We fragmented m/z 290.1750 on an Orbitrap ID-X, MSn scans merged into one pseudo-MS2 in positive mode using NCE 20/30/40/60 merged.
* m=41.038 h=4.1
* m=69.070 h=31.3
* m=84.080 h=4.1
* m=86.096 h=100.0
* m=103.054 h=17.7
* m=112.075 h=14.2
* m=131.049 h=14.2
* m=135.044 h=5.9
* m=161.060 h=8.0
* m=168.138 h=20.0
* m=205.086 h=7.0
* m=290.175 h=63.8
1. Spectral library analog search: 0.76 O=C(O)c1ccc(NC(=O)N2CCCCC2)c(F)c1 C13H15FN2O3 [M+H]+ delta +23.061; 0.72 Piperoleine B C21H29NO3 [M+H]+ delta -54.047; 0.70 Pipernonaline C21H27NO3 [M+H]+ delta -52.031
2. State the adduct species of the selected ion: [M+H]+
3. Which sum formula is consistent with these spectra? C17H23NO3
4. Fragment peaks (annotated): 168.138 C10H18NO+; 131.049 C9H7O+; 103.054 C8H7+; 86.096 C5H12N+; 69.070 C5H9+
5. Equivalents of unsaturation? 7
6. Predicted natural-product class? Alkaloids > Lysine alkaloids
7. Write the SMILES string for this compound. O=C(CCCCc1ccc2c(c1)OCO2)N1CCCCC1
8. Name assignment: Tetrahydropiperine
9. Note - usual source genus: Piper
